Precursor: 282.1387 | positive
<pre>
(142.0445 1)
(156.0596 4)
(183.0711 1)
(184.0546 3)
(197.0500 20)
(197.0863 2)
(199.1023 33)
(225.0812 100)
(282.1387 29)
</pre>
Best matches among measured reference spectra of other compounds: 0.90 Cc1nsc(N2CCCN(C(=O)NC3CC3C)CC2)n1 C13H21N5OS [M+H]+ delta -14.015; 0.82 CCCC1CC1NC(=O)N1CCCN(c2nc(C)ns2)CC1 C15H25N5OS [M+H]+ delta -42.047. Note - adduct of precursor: [M+H]+. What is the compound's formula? C12H19N5OS. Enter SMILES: Cc1nsc(N2CCCN(C(=O)NC3CC3)CC2)n1. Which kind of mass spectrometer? Bruker timsTOF Pro 2. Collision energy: 20 eV. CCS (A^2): 155.9.
